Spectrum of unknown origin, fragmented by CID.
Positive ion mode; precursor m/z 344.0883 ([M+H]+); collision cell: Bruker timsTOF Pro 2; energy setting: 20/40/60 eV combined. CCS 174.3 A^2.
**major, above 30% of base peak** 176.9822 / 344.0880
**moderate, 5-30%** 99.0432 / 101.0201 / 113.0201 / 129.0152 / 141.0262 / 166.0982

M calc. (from [M+H]+): 344.0883 - 1.0073 = 343.0810 Da
formula_candidates=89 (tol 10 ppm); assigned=C14H15F2N3O3S; error=+2.3 ppm; rdbe=8
Fragment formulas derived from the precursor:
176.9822 C6H3F2O2S+, loss of C8H13N3O
113.0201 C6H3F2+, loss of C8H13N3O3S
Substructures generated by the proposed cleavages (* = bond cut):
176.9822 *S(=O)(=O)c1c(F)cccc1F
113.0201 *c1c(F)cccc1F
The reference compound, O=S(=O)(Nc1nnc(CC2CCCC2)o1)c1c(F)cccc1F, has the formula C14H15F2N3O3S.
